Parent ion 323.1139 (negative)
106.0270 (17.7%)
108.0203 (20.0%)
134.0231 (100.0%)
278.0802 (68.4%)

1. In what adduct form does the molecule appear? [M-H]-
2. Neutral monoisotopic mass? 324.1222
3. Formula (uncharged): C17H16N4O3
4. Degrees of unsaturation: 12
5. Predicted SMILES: OCCOc1ccc(NC(=O)c2ccc(-n3cnnc3)cc2)cc1
6. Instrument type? Bruker timsTOF Pro 2
7. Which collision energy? 40 eV
8. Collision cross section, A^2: 210.6
